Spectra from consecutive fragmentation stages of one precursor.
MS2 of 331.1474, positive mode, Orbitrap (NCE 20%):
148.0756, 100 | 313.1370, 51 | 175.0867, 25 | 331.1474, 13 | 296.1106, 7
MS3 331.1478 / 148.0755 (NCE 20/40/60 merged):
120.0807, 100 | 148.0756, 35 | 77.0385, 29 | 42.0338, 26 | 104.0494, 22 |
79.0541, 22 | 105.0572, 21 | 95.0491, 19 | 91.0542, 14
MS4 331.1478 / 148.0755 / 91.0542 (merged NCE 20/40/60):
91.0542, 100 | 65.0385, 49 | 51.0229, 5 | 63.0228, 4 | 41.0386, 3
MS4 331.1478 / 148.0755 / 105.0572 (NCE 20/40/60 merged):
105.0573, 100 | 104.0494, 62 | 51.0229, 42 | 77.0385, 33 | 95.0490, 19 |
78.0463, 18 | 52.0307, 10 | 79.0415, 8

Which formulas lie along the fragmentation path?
C18H23N2O2S+, minus C9H13NOS gives C9H10NO+, minus C2H3NO gives C7H7+
C18H23N2O2S+, minus C9H13NOS gives C9H10NO+, minus C2H3O gives C7H7N+
ADDUCT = [M+H]+
FORMULA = C18H22N2O2S
NAME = 3-(dimethylamino)-N-[(4-hydroxy-4,5,6,7-tetrahydro-1-benzothiophen-4-yl)methyl]benzamide
SMILES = CN(C)c1cccc(C(=O)NCC2(O)CCCc3sccc32)c1
